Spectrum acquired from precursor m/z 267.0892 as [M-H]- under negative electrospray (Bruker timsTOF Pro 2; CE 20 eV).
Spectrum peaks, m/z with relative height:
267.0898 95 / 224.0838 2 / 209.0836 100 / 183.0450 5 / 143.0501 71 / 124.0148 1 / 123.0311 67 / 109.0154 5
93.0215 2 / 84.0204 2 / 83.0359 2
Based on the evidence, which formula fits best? C14H12N4O2
Which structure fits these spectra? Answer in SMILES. O=C(COc1cccc2ccccc12)Nc1nnc[nH]1
Exam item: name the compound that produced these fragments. 2-(naphthalen-1-yloxy)-N-(4H-1,2,4-triazol-3-yl)acetamide
